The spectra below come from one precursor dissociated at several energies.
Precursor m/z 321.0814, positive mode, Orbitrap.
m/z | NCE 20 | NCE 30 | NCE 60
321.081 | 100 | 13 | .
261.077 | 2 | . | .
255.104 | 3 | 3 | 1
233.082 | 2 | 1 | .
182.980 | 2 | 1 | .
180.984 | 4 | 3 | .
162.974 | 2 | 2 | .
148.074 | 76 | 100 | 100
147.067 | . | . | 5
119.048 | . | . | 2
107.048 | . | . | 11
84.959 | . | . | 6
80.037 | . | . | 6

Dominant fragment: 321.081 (C14H14FN4O2S+) at low energy, 148.074 (C7H8N4+) at high energy.
So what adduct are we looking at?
[M+H]+
Write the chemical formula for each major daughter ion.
148.074 C7H8N4+
Which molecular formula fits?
C14H13FN4O2S
Top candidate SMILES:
Cc1nc2c(NS(=O)(=O)c3ccc(F)c(C)c3)cccn2n1
State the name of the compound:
4-FLUORO-3-METHYL-N-{2-METHYL-[1,2,4]TRIAZOLO[1,5-A]PYRIDIN-8-YL}BENZENE-1-SULFONAMIDE
